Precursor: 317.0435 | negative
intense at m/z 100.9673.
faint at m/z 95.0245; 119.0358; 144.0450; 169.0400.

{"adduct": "[M-H]-", "neutral_mass": "318.0511", "candidate_formulas": "C10H9F3N6OS (-0.9 ppm), C9H12Cl2N8O (-1.1 ppm), C14H14Cl2F2N2 (+1.8 ppm); 45 CHNOPSFCl formulas within 5 ppm", "formula": "C10H9F3N6OS", "smiles": "CC(SC(F)(F)F)C(=O)Nc1ncnn1-c1ncccn1", "name": "N-[1-(pyrimidin-2-yl)-1H-1,2,4-triazol-5-yl]-2-[(trifluoromethyl)sulfanyl]propanamide", "instrument": "Orbitrap ID-X", "collision_energy": "NCE 60%"}
